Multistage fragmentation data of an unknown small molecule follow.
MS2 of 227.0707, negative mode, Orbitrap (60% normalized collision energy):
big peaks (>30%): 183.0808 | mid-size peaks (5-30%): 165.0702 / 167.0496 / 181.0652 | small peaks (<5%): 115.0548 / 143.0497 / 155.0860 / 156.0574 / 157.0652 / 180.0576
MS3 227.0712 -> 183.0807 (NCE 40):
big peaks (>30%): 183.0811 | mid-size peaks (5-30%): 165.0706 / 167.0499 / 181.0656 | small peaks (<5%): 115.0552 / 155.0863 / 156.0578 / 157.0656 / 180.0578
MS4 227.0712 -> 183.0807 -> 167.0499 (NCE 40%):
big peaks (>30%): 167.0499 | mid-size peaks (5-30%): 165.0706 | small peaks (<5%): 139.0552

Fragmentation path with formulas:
C14H11O3- -(CO2)-> C13H11O- -(CH4)-> C12H7O-
Give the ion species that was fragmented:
[M-H]-
Give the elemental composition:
C14H12O3
Best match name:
2,3-dihydro-1H-benzo[f]chromene-2-carboxylic acid
Propose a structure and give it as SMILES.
O=C(O)C1COc2ccc3ccccc3c2C1
